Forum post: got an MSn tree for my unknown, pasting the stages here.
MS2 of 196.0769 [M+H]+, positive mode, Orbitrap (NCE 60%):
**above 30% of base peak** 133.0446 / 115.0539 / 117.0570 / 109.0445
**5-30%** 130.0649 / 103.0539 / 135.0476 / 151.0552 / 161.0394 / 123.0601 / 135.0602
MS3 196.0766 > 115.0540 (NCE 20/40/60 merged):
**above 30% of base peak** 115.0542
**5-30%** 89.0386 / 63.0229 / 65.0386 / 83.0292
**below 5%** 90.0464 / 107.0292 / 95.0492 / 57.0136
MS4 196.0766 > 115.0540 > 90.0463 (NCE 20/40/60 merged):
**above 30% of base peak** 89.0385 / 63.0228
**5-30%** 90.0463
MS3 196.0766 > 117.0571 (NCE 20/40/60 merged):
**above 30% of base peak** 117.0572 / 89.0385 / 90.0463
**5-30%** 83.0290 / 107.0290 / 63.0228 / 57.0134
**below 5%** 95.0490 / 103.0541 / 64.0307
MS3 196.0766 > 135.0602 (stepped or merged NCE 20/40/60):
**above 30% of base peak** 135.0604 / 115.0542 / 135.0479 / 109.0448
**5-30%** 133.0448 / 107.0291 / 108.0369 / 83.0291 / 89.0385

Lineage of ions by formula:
C10H11FNO2+ -(CH4FNO2)-> C9H7+ -(C2H)-> C7H6+
C10H11FNO2+ -(C2H4FO2)-> C8H7N+
C10H11FNO2+ -(CH3NO2)-> C9H8F+
{"formula": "C10H10FNO2", "smiles": "c1c(F)cc(C(=O)O)c2c1CCNC2"}
